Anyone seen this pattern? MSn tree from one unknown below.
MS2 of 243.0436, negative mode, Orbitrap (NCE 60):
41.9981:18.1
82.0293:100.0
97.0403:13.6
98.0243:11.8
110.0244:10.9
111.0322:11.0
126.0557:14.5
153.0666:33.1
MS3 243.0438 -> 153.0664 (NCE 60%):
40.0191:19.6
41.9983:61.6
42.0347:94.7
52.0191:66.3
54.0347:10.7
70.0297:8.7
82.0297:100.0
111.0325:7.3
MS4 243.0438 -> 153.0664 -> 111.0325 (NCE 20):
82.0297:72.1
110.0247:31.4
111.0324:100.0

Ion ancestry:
C9H11N2O4S- -(C2H2O2S)-> C7H9N2O2- -(C2H4N)-> C5H5NO2-
{"adduct": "[M-H]-", "formula": "C9H12N2O4S", "class": "Amino acids, peptides, and analogues", "name": "Pidotimod", "smiles": "O=C1CCC(C(=O)N2CSCC2C(=O)O)N1"}
